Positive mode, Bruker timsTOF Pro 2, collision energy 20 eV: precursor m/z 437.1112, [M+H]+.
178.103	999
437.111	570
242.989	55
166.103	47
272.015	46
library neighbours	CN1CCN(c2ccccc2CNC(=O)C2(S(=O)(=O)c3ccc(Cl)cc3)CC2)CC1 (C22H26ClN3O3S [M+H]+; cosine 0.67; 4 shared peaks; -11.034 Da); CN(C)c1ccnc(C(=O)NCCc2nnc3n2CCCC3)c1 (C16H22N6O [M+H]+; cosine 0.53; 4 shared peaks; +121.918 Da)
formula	C21H22ClFN2O3S
rdbe	11
smiles	O=C(NCc1c(F)cccc1N1CCCC1)C1(S(=O)(=O)c2ccc(Cl)cc2)CC1
